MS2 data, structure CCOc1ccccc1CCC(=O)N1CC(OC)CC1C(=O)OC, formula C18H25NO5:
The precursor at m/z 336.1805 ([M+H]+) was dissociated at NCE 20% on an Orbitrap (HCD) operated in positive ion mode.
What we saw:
30-100%:
160.097 [C7H14NO3+]
5-30%:
336.180 [C18H26NO5+]	149.060 [C9H9O2+]	100.076 [C5H10NO+]
0-5%:
276.160 [C16H22NO3+]	177.091 [C11H13O2+]
